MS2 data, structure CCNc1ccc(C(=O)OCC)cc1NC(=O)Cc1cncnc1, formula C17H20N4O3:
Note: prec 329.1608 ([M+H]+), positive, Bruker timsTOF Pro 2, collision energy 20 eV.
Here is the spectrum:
intense: [283.1201 [C15H15N4O2+]]
moderate: [209.1292 [C11H17N2O2+] 121.0403 [C6H5N2O+]]
faint: [329.1620 [C17H21N4O3+] 163.0873 [C9H11N2O+]]
Collision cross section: 184.5
